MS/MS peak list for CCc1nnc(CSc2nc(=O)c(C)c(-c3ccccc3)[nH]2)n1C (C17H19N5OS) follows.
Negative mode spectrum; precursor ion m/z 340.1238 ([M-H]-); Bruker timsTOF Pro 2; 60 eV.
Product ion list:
306.135 : 10
281.090 : 10
224.082 : 13
215.089 : 3
215.029 : 100
188.041 : 11
186.081 : 12
185.073 : 22
185.068 : 10
183.055 : 41
156.063 : 10
132.045 : 13
111.015 : 13
65.999 : 6
